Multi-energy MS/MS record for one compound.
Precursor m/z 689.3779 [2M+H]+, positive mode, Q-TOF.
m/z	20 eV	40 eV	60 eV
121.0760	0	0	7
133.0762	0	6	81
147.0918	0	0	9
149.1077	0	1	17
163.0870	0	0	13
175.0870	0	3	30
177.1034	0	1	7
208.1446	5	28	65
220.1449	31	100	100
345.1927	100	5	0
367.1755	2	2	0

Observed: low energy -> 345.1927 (C18H25N4O3+) base peak; high energy -> 220.1449 (C12H18N3O+) base peak.
fragments	345.1927 C18H25N4O3+, 220.1449 C12H18N3O+, 208.1446 C11H18N3O+, 175.0870 C10H11N2O+, 163.0870 C9H11N2O+, 149.1077 C9H13N2+, 133.0762 C8H9N2+
formula	C18H24N4O3
smiles	CCN1C(=O)CCC(CNC(=O)c2occc2C)C1c1cnn(C)c1
